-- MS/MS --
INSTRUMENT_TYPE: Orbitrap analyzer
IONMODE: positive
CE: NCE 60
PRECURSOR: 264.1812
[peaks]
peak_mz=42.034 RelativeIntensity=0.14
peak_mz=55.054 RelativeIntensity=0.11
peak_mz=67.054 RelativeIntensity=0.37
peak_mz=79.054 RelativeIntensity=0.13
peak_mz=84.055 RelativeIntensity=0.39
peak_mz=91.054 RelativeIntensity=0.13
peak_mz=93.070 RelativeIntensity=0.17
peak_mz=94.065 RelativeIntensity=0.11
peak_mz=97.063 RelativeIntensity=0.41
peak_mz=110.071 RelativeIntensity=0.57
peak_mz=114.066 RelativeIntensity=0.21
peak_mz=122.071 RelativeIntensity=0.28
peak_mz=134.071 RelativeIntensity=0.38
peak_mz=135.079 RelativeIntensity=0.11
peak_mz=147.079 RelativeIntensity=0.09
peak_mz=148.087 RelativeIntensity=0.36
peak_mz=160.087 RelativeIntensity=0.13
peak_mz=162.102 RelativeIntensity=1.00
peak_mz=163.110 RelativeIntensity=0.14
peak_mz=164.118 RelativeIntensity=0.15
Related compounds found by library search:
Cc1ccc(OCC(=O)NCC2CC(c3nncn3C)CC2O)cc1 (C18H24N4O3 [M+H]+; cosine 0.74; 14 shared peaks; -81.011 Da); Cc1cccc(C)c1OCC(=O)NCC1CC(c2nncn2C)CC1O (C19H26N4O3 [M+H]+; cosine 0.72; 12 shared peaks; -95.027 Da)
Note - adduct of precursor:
[M+H]+
Candidate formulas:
C13H29NS2 (-0.8 ppm), C12H25NO5 (+2.5 ppm), C13H21N5O (-2.6 ppm)
What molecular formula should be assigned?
C13H21N5O
Best-matching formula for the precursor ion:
C13H22N5O+
Write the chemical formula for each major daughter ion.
162.102 C9H12N3+; 134.071 C7H8N3+; 110.071 C5H8N3+; 97.063 C4H7N3+; 84.055 C3H6N3+
Groups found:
urea; pyrrolidine
Best-matching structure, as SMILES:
O=C(NCC)N1CC(c2n[nH]c(C)n2)C(C2CC2)C1
